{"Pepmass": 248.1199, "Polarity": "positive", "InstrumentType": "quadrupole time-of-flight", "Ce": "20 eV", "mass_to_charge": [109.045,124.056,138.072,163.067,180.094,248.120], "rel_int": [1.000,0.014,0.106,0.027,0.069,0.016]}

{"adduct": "[M+H]+", "precursor_ion": "C13H15FN3O+", "diagnostic_ions": "109.045 = fluorobenzyl", "formula": "C13H14FN3O", "smiles": "Fc1ccc(CNCc2noc(C3CC3)n2)cc1"}
